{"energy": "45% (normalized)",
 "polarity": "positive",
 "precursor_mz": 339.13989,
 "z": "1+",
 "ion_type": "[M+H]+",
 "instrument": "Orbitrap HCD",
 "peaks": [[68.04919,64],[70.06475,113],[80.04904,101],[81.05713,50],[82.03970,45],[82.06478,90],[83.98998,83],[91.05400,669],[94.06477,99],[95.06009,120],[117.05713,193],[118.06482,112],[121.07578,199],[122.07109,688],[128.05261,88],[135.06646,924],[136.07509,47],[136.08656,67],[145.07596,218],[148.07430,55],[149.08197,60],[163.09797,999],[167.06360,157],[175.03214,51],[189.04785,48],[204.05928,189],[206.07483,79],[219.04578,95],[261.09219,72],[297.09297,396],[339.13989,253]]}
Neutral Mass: 338.1314
Candidate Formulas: C15H25Cl2FN2O (-0.5 ppm), C17H18N6S (+3.7 ppm), C9H19F5N6S (+4.2 ppm), C13H23FN2O5S (+4.3 ppm); 33 CHNOPSFCl formulas within 5 ppm
Formula: C17H18N6S
Fragments: 297.09297 C14H13N6S+, 121.07578 C7H9N2+, 95.06009 C5H7N2+, 91.05400 C7H7+, 80.04904 C5H6N+
Smiles: n1nc(Cc2ccccc2)n2nc(-c3cc(CCC)nn3C)sc12
